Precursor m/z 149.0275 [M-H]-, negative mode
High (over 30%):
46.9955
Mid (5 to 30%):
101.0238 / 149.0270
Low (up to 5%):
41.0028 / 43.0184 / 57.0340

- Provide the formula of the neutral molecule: C5H10O3S
- Major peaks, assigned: 101.0238 C4H5O3-, 57.0340 C3H5O-, 46.9955 CH3S-, 43.0184 C2H3O-
- Class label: Lipids and lipid-like molecules > Fatty Acyls
- Assign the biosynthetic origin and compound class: Fatty acids > Fatty Acids and Conjugates
- Substructures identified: carboxylic acid; alcohol; thioether
- Name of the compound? 2-Hydroxy-4-(methylthio)butyric acid
- Assigned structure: CSCCC(O)C(=O)O
- Has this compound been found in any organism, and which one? Arabidopsis thaliana
- MS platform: Orbitrap ID-X
- Collision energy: NCE 30
